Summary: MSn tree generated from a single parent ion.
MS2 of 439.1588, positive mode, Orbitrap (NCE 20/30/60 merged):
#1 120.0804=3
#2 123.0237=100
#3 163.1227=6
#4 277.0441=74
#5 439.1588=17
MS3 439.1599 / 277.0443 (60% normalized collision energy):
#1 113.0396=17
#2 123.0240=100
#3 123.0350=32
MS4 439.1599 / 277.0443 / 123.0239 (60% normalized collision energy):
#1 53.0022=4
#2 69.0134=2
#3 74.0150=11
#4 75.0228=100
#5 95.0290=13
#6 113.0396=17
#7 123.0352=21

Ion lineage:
C23H24FN4O2S+, minus C10H14N2 gives C13H10FN2O2S+, minus C6H6N2OS gives C7H4FO+
ADDUCT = [M+H]+
FORMULA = C23H23FN4O2S
SMILES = O=C(Nc1nc(CCC(=O)N2CCN(c3ccccc3)CC2)cs1)c1ccc(F)cc1
